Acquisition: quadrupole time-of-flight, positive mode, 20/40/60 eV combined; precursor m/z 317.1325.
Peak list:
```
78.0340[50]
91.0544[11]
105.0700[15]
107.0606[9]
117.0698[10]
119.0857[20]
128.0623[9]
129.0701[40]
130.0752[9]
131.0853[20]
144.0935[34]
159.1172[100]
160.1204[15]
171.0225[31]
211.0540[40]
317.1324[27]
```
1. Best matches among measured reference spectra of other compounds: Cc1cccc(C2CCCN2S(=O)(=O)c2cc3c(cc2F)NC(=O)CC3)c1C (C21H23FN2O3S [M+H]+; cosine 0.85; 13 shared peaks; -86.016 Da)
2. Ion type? [M+H]+
3. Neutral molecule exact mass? 316.1245
4. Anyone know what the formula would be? C17H20N2O2S
5. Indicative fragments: 91.0544 = benzyl/tropylium
6. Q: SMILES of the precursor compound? Cc1ccc(C2CCN(S(=O)(=O)c3ccccn3)C2)c(C)c1
